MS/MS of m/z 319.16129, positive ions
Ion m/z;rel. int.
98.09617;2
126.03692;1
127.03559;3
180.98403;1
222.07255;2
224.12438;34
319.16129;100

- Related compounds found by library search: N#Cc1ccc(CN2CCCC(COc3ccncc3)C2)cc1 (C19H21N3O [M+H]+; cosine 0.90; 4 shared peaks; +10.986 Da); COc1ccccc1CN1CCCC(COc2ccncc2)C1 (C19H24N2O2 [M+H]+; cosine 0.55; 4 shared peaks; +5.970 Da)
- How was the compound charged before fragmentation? [M+H]+
- Provide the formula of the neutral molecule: C18H20F2N2O
- Label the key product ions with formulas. 224.12438 C13H16F2N+
- Suggested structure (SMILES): Fc1cccc(F)c1CN1CCCC(COc2ccncc2)C1
- Instrument: Orbitrap ID-X
- Energy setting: NCE 20
